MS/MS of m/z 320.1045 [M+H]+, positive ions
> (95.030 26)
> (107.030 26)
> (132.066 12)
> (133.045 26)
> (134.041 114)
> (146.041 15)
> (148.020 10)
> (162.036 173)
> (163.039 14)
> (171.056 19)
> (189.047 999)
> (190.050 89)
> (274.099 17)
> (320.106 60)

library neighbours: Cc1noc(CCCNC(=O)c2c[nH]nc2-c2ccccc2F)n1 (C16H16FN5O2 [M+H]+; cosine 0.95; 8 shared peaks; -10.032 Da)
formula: C15H14FN3O4
smiles: O=C(O)C1CN(C(=O)c2c[nH]nc2-c2ccc(F)cc2)CCO1
instrument: Bruker timsTOF Pro 2
collision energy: stepped 20/40/60 eV
ccs: 168.3
